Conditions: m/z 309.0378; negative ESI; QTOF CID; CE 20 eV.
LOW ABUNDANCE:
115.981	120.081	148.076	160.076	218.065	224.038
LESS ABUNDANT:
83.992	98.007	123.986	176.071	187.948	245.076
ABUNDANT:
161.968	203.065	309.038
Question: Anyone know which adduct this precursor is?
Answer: [M-H]-
Question: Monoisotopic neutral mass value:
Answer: 310.0446
Question: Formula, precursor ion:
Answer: C13H13N2O3S2-
Question: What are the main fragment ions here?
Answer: 187.948 C5H2NO3S2-; 161.968 C4H4NO2S2-; 83.992 C3H2NS-
Question: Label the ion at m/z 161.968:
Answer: C4H4NO2S2-
Question: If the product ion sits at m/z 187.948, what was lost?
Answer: C8H11N
Question: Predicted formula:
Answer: C13H14N2O3S2
Question: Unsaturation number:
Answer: 8
Question: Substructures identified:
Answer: amide; benzene ring; thiazole
Question: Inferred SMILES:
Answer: Cc1cc(C)cc(NC(=O)CS(=O)(=O)c2nccs2)c1
